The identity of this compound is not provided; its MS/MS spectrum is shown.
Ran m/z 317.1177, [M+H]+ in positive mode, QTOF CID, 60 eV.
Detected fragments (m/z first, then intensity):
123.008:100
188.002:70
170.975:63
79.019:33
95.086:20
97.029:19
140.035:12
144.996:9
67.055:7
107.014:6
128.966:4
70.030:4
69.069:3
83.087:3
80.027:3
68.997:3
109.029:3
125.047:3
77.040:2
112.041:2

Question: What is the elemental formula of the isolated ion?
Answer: C13H21N2O5S+
Question: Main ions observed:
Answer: 188.002 C6H6NO4S+; 170.975 C6H3O4S+; 144.996 C5H5O3S+; 128.966 C4HO3S+; 107.014 C6H3O2+; 95.086 C7H11+; 79.019 C5H3O+; 67.055 C5H7+
Question: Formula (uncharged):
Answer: C13H20N2O5S
Question: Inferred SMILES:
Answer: CCC1(NC(=O)c2cc(S(N)(=O)=O)c(C)o2)CCOCC1
